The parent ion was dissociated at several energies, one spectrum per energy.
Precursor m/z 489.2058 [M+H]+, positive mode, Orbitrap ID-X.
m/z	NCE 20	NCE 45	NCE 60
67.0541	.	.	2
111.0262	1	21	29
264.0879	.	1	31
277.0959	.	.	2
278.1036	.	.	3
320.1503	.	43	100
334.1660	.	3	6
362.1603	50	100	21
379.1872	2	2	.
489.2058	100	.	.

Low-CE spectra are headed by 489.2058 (C26H29N6O2S+); high-CE spectra are headed by 320.1503 (C18H18N5O+).
fragments: 362.1603 C20H20N5O2+; 320.1503 C18H18N5O+; 264.0879 C14H10N5O+; 111.0262 C6H7S+
formula: C26H28N6O2S
name: 3-[9-(4-butoxyphenyl)pyrazolo[1,5-a][1,2,4]triazolo[3,4-c]pyrazin-3-yl]-N-[2-(2-thienyl)ethyl]propanamide
smiles: CCCCOc1ccc(-c2cc3c4nnc(CCC(=O)NCCc5cccs5)n4ccn3n2)cc1
